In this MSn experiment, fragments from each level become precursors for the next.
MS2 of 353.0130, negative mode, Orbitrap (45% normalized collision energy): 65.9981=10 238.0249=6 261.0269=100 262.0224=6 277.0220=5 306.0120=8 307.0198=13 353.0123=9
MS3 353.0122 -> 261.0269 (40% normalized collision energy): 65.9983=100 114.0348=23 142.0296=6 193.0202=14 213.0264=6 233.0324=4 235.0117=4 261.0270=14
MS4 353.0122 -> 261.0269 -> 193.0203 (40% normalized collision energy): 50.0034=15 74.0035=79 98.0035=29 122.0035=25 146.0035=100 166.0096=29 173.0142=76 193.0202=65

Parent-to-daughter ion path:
C13H4F3N4O5- -(N2O4)-> C13H4F3N2O-
ADDUCT	[M-H]-
FORMULA	C13H5F3N4O5
SMILES	N#Cc1c(C(F)(F)F)c([N+](=O)[O-])c(-c2cccc([N+](=O)[O-])c2)[nH]c1=O
NAME	SynuClean-D
